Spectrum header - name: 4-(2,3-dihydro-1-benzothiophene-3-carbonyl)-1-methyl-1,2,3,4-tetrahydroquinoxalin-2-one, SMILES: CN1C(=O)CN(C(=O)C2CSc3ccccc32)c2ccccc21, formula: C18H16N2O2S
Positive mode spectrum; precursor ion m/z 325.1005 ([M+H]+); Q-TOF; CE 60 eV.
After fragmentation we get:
# +++ (> 30 %)
91.0544 / 135.0265
# ++ (5–30 %)
119.0606 / 131.0606 / 146.0838 / 132.0676 / 145.0761 / 133.0758
